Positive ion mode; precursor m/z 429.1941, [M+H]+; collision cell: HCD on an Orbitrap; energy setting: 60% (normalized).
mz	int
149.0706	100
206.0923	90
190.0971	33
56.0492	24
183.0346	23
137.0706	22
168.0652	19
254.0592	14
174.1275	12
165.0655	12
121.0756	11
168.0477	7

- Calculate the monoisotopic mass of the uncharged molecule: 428.1882
- Write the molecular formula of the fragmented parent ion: C22H29N4O3S+
- Which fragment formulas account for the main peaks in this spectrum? 254.0592 C10H12N3O3S+; 190.0971 C10H12N3O+; 174.1275 C12H16N+; 56.0492 C3H6N+
- What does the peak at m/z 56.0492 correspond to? C3H6N+
- Single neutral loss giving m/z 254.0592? C12H17N
- Assigned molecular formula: C22H28N4O3S
- Unsaturation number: 11
- What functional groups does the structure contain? sulfonamide, benzene ring, piperidine
- Give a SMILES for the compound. Cc1nnc(-c2c(S(=O)(=O)N3CCC(Cc4ccccc4)CC3)c(C)n(C)c2C)o1
